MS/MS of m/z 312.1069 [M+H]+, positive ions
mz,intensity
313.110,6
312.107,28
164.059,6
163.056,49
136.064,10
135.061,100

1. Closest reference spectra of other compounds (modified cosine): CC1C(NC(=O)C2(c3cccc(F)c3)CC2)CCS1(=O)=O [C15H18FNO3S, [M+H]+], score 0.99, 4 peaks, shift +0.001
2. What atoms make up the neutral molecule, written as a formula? C15H18FNO3S
3. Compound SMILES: O=C(NCC1CCS(=O)(=O)C1)C1(c2ccc(F)cc2)CC1
4. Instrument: Bruker timsTOF Pro 2
5. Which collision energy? 20 eV
6. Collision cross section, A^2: 170.3
